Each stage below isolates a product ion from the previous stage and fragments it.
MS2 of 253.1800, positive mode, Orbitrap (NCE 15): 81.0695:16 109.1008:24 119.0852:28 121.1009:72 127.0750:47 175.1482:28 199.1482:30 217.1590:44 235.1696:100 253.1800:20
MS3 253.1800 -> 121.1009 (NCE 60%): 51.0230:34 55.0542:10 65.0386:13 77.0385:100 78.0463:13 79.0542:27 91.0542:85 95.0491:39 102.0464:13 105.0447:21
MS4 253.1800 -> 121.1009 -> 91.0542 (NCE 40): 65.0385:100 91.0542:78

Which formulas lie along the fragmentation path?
C15H25O3+ -(C6H12O3)-> C9H13+ -(C2H6)-> C7H7+
Question: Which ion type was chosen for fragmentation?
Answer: [M+H]+
Question: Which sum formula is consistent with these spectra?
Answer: C15H24O3
Question: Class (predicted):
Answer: Lipids and lipid-like molecules > Fatty Acyls > Fatty acids and conjugates
Question: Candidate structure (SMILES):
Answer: C=C(C=CC(CCC(=O)O)C(C)C)CCC(C)=O
